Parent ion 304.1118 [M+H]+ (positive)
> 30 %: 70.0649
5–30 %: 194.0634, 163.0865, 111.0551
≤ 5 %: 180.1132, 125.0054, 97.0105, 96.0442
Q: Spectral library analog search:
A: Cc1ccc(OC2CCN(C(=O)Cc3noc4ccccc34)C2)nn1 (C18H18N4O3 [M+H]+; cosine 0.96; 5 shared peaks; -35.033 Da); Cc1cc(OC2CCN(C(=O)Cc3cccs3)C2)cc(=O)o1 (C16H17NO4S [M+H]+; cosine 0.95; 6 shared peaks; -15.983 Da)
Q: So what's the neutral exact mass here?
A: 303.1041
Q: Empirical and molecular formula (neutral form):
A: C15H17N3O2S
Q: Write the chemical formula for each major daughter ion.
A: 194.0634 C10H12NOS+, 163.0865 C9H11N2O+, 111.0551 C5H7N2O+, 96.0442 C5H6NO+, 70.0649 C4H8N+
Q: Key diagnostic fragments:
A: 70.0649 = pyrrolinium (proline/pyrrolidine immonium)
Q: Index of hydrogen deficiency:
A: 9
Q: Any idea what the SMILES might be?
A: Cc1ccc(OC2CCN(C(=O)Cc3cccs3)C2)nn1
Q: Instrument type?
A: Orbitrap ID-X
Q: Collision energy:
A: NCE 30%
